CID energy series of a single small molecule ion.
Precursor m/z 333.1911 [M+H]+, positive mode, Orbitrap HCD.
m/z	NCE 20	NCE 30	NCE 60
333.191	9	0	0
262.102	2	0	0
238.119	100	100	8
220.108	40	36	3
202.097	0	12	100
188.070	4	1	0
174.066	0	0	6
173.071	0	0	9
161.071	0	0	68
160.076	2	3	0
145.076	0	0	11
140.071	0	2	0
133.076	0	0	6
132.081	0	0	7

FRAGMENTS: 220.108 C11H14N3O2+; 202.097 C11H12N3O+; 161.071 C9H9N2O+; 145.076 C9H9N2+
FORMULA: C17H24N4O3
SMILES: CC(=O)NCC1CCn2ncc(C(=O)N3CCOCC34CC4)c2C1
